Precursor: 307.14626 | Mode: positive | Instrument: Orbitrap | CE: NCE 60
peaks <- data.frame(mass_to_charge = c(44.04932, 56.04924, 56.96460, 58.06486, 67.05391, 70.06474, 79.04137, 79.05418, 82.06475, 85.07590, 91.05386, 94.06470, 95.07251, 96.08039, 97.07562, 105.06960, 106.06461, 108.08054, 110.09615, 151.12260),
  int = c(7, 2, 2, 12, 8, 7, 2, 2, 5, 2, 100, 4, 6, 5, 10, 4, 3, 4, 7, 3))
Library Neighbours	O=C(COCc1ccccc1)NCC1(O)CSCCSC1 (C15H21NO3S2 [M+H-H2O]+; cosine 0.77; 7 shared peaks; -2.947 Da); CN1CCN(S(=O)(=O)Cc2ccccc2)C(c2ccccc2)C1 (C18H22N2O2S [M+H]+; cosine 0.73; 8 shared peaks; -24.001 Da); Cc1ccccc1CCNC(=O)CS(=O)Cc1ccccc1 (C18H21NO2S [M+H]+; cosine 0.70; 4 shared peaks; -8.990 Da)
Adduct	[M+H-H2O]+
Formula	C16H24N2O3S
Diagnostic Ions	91.05386 = benzyl/tropylium
Smiles	O=S(=O)(Cc1ccccc1)N1CCN(CC(O)C2CC2)CC1
